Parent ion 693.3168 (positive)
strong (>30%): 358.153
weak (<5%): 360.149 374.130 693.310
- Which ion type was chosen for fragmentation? [2M+Na]+
- What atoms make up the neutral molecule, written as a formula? C20H21N3O2
- Peak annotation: 358.153 C20H21N3NaO2+
- Instrument: Bruker timsTOF Pro 2
- Which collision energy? 20 eV
- CCS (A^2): 272.9
